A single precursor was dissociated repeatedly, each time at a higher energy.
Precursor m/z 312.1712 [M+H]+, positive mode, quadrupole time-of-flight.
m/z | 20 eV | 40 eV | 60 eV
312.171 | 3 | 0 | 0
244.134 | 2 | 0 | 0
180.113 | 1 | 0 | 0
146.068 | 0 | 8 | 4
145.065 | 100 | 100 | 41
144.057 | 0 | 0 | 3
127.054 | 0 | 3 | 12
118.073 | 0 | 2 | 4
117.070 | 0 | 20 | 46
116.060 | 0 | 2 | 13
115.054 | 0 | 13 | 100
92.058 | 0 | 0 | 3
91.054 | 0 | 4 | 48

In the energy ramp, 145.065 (C10H9O+) starts as the base peak and 115.054 (C9H7+) ends as it.
Fragmentation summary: 145.065 C10H9O+; 127.054 C10H7+; 117.070 C9H9+; 115.054 C9H7+; 91.054 C7H7+. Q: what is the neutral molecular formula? C18H21N3O2. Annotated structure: COC1CC(c2ncc[nH]2)N(CC2=Cc3ccccc3OC2)C1.
